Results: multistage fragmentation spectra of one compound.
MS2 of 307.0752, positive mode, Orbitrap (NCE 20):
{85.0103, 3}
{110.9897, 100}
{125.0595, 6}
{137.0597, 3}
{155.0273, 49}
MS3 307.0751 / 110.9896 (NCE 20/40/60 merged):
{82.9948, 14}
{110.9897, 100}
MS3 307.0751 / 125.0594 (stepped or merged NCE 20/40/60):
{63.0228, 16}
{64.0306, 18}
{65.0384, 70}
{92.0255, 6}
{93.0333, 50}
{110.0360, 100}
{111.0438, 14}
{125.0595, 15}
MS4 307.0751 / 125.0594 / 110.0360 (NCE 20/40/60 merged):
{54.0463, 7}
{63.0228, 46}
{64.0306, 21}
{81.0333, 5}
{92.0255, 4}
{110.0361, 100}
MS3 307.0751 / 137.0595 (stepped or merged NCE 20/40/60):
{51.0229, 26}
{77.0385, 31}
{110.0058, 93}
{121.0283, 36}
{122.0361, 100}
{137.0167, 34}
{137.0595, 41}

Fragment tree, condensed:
C14H15N2O4S+, minus C9H12N2O3 gives C5H3OS+
C14H15N2O4S+, minus C7H6N2O2S gives C7H9O2+, minus CH3 gives C6H6O2+
C14H15N2O4S+, minus C6H6N2O2S gives C8H9O2+
1. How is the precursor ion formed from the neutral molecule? [M+H]+
2. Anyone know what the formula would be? C14H14N2O4S
3. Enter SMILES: COc1ccccc1OCC(=O)NNC(=O)c1cccs1
4. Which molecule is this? N'-[2-(2-methoxyphenoxy)acetyl]-2-thiophenecarbohydrazide
